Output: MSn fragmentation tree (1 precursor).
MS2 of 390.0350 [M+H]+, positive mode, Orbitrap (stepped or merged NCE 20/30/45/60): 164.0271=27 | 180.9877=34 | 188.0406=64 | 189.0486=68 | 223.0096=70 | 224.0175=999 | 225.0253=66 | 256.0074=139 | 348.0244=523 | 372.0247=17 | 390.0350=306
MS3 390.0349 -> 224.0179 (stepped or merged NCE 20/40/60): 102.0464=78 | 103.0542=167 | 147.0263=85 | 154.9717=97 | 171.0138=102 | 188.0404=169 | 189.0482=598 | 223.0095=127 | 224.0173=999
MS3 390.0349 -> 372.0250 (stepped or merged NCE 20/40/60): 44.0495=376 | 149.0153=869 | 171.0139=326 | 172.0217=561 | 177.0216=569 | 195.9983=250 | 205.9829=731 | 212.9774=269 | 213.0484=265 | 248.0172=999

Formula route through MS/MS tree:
C14H17ClN3O4S2+ -(H2O)-> C14H15ClN3O3S2+
So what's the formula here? C14H16ClN3O4S2. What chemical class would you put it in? Benzene and substituted derivatives / Benzenesulfonamides. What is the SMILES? CC(=O)Nc1nc(C)c(-c2ccc(Cl)c(S(=O)(=O)NCCO)c2)s1. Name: PIK-93.
